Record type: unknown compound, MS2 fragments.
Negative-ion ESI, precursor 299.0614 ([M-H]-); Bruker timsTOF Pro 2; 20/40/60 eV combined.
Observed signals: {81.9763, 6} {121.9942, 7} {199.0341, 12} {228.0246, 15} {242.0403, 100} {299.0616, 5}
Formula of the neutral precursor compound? C14H12N4O2S
SMILES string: CNC(=O)Cn1cnc2c(-c3ccccc3)nsc2c1=O
